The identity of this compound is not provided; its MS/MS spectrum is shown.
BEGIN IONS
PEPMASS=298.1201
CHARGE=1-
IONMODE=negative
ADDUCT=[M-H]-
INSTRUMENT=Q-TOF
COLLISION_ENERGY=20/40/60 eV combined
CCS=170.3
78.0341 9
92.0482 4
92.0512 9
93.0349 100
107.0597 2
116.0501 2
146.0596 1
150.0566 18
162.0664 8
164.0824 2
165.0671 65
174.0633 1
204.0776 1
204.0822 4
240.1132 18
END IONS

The [M-H]- assignment implies a neutral mass of 298.1201 + 1.0073 = 299.1274 Da.
The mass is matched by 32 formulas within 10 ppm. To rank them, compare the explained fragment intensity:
C16H17N3O3 +1.3 ppm, 100%
C13H18FN3O4 -2.5 ppm, 100%
C10H18N7O2P +4.7 ppm, 98%
Rather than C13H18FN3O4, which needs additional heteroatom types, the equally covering C16H17N3O3 is selected (+1.3 ppm, RDBE 10).
Fragment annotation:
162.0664 C8H8N3O-, loss of C8H8O2
150.0566 C8H8NO2-, loss of C8H8N2O
93.0349 C6H5O-, loss of C10H11N3O2
92.0512 C6H6N-, loss of C10H10N2O3
78.0341 C5H4N-, loss of C11H12N2O3
Rough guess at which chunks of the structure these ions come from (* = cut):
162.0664 *NCC(=O)NCc1cccnc1
150.0566 *NC(=O)COc1ccccc1
93.0349 *Oc1ccccc1
92.0512 *Cc1cccnc1
With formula C16H17N3O3, the structure that explains the spectrum is O=C(CNC(=O)COc1ccccc1)NCc1cccnc1.
